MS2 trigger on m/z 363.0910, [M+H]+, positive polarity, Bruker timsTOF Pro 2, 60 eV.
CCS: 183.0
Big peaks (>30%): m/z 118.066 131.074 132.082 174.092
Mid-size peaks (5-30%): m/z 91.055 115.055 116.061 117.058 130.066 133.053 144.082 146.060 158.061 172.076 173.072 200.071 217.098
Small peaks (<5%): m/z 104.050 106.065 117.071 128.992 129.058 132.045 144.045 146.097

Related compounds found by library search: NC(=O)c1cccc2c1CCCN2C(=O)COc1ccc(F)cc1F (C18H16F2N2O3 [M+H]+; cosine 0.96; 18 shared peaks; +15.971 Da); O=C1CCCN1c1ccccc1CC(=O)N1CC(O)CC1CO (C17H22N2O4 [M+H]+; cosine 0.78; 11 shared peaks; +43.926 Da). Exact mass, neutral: 362.0833. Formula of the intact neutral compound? C18H16ClFN2O3. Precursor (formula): C18H17ClFN2O3+. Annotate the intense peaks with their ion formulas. 200.071 C12H10NO2+; 172.076 C11H10NO+; 146.060 C9H8NO+; 132.045 C8H6NO+; 116.061 C9H8+. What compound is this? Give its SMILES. NC(=O)c1cccc2c1CCCN2C(=O)COc1ccc(F)cc1Cl. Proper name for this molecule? 1-[2-(2-chloro-4-fluorophenoxy)acetyl]-1,2,3,4-tetrahydroquinoline-5-carboxamide.
